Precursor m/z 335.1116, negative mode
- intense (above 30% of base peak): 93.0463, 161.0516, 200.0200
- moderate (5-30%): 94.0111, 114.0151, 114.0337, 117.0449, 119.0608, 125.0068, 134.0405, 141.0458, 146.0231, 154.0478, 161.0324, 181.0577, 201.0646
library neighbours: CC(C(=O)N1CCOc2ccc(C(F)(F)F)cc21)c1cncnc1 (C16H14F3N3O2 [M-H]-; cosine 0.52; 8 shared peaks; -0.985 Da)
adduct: [M-H]-
formula: C16H15F3N4O
name: 1-(pyridin-3-yl)-3-{[5-(trifluoromethyl)pyridin-2-yl]amino}piperidin-2-one
smiles: O=C1C(Nc2ccc(C(F)(F)F)cn2)CCCN1c1cccnc1
instrument: Bruker timsTOF Pro 2
collision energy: 60 eV
ccs: 177.0
